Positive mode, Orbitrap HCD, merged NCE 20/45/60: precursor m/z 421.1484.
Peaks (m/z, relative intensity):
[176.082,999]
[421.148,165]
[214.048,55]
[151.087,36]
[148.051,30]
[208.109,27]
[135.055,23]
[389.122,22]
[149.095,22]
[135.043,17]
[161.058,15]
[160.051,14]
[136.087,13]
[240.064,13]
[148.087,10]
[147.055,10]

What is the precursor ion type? [M+H]+. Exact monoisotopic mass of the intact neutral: 420.1409. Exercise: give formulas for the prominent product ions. 214.048 C10H7F3NO+, 176.082 C9H10N3O+, 151.087 C8H11N2O+, 148.051 C7H6N3O+. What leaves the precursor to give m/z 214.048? C10H13N3O2. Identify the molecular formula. C20H19F3N4O3. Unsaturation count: 12. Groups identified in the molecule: amide; methoxy; aniline nitrogen; benzene ring; pyridine; trifluoromethyl. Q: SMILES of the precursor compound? c1(NC(=O)c2nc(-c3ccccc3)oc2C(F)(F)F)ccc(N(C)CCOC)nc1. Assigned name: DGAT1-IN-3.
